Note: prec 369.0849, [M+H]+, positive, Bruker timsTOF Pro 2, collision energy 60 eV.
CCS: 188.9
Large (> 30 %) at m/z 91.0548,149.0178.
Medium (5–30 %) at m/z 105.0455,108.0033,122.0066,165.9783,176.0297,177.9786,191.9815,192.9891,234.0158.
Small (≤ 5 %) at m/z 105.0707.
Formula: C18H16N4OS2
Groups: amide, thioether, benzene ring, thiazole
Smiles: CC(Sc1nnc2sc3ccccc3n12)C(=O)NCc1ccccc1
